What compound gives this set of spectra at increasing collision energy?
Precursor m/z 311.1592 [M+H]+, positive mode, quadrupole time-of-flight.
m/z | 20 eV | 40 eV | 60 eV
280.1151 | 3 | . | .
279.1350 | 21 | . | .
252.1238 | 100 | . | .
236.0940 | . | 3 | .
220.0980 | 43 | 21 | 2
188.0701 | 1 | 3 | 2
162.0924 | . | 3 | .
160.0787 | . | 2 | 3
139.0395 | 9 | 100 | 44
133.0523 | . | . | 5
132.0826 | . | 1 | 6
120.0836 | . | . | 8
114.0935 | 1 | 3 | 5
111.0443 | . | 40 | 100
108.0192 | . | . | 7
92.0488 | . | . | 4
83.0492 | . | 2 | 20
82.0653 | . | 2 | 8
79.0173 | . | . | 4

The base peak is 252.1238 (C13H18NO4+) when the collision energy is low and 111.0443 (C6H7O2+) when it is high.
Write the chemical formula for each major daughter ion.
279.1350 C14H19N2O4+; 252.1238 C13H18NO4+; 220.0980 C12H14NO3+; 139.0395 C7H7O3+; 111.0443 C6H7O2+; 83.0492 C5H7O+
Give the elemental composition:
C15H22N2O5
SMILES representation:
CNC(=O)C1(COC)CCCN1C(=O)c1ccc(COC)o1
Proper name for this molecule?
2-(methoxymethyl)-1-[5-(methoxymethyl)furan-2-carbonyl]-N-methylpyrrolidine-2-carboxamide
